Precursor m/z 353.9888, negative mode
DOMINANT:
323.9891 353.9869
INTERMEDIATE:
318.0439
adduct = [M-H]-
formula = C16H10BrN3O2
smiles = O=Nc1c(-c2c(O)[nH]c3cc(Br)ccc23)[nH]c2ccccc12
instrument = Orbitrap ID-X
collision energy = NCE 20%
